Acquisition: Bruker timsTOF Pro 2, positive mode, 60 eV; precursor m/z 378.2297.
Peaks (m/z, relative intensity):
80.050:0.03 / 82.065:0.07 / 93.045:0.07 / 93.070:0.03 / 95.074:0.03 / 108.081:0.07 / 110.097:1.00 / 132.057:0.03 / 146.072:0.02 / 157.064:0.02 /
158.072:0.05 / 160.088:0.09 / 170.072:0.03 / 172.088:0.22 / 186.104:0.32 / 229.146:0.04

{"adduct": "[M+H]+", "formula": "C22H27N5O", "smiles": "Cc1ccc(NC(=O)C(C)N2CCC(c3nnc4ccccn34)CC2)c(C)c1", "name": "N-(2,4-dimethylphenyl)-2-(4-{[1,2,4]triazolo[4,3-a]pyridin-3-yl}piperidin-1-yl)propanamide"}
